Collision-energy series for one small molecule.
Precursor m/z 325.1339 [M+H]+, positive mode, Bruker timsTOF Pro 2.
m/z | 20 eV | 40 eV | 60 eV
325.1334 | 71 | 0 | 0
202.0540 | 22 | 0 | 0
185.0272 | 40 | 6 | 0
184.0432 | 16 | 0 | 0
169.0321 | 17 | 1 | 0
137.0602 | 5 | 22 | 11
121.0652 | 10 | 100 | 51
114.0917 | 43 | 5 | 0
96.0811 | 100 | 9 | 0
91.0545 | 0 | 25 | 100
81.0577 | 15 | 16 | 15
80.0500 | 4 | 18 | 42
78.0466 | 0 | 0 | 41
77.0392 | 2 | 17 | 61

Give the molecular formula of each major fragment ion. 202.0540 C8H12NO3S+, 185.0272 C8H9O3S+, 184.0432 C8H10NO2S+, 169.0321 C8H9O2S+, 121.0652 C8H9O+, 91.0545 C7H7+, 78.0466 C6H6+, 77.0392 C6H5+. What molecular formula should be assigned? C14H20N4O3S. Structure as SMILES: COc1ccc(S(=O)(=O)NCc2cn(C(C)C)nn2)c(C)c1.
